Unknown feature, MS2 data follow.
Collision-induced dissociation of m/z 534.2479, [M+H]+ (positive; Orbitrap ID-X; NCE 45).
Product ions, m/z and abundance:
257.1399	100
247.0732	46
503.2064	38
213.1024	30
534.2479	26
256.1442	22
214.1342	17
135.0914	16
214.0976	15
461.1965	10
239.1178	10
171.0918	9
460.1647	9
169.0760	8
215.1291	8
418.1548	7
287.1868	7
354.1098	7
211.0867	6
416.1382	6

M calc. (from [M+H]+): 534.2479 - 1.0073 = 533.2406 Da
Mass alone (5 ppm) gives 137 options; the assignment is C30H30F3N5O, error +0.7 ppm, RDBE 17.
Main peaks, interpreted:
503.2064 C29H26F3N4O+, loss of methylamine (CH5N)
461.1965 C27H24F3N4+, loss of C3H7NO
460.1647 C27H21F3N3O+, loss of C3H10N2
416.1382 C25H17F3N3+, loss of C5H14N2O
257.1399 C14H17N4O+, loss of C16H14F3N
215.1291 C12H15N4+, loss of C18H16F3NO
213.1024 C13H13N2O+, loss of C17H18F3N3
211.0867 C13H11N2O+, loss of C17H20F3N3
135.0914 C8H11N2+, loss of C22H20F3N3O
Record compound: ILK-IN-2 [C30H30F3N5O] CNC(=O)CCc1cc(-c2ccc(-c3ccc(C(F)(F)F)cc3)cc2)nn1-c1ccc(N2CCNCC2)cc1
